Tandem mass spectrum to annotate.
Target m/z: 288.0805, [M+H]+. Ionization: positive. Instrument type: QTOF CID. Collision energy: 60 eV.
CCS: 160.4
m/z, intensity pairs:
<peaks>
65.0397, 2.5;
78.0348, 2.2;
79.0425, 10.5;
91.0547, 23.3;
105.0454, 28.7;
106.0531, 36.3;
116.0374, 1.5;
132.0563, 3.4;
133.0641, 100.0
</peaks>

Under [M+H]+, neutral M equals 288.0805 - 1.0073 = 287.0732 Da.
Candidate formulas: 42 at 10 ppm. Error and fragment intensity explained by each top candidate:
C12H7F2N7 +0.4 ppm, 100%
C14H13N3O2S +1.3 ppm, 100%
C10H13N3O7 -7.4 ppm, 100%
No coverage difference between C14H13N3O2S and C12H7F2N7 was observed; formula = C14H13N3O2S (+1.3 ppm, RDBE 10).
My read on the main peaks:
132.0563 C7H6N3+, loss of C7H8O2S
91.0547 C7H7+, loss of C7H7N3O2S
Candidate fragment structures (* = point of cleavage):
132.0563 *Nc1nc2ccccc2[nH]1
91.0547 *c1ccccc1C
Output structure Cc1ccccc1S(=O)(=O)Nc1nc2ccccc2[nH]1, formula C14H13N3O2S.
